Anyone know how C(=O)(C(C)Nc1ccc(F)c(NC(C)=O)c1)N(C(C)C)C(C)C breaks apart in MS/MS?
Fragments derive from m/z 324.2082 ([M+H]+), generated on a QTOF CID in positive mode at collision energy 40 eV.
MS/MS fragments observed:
	102.128(41) <C6H16N+>
	111.048(54) <C6H6FN+>
	133.076(21) <C8H9N2+>
	136.056(23) <C8H7FN+>
	153.083(599) <C8H10FN2+>
	154.081(76)
	195.094(999) <C10H12FN2O+>
CCS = 174.6
